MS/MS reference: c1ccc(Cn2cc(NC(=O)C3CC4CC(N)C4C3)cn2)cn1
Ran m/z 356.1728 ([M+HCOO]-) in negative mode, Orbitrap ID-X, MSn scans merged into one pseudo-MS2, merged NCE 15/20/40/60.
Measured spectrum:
ions <- data.frame(mz = c(41.9984, 44.9977, 81.0332, 108.0203, 175.0751, 218.1173, 310.1677),
  intensity = c(2, 70, 9, 100, 8, 25, 94),
  label = c("CNO-", NA, "C3H3N3-", "C4H2N3O-", "C9H9N3O-", NA, "C17H20N5O-"))
